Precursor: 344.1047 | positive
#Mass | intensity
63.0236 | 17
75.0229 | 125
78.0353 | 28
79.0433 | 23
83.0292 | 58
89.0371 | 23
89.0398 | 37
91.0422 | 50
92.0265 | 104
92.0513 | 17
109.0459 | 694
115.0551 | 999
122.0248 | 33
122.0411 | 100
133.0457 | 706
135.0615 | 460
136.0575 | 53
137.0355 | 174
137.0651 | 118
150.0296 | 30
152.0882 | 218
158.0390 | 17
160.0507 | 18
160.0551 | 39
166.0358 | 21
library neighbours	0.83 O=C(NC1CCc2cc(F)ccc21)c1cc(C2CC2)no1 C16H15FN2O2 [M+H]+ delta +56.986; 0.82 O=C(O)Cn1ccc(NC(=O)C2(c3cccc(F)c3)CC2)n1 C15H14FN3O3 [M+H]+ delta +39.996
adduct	[M+H]+
formula	C17H14FN3O4
diagnostic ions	109.0459 = fluorobenzyl
rdbe	12
smiles	O=C(Nc1cccc([N+](=O)[O-])c1)C(=O)NC1(c2cccc(F)c2)CC1
instrument	Bruker timsTOF Pro 2
collision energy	60 eV
ccs	184.4
